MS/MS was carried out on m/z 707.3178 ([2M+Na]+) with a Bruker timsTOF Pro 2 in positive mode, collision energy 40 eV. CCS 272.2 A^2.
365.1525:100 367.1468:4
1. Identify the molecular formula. C17H22N6S
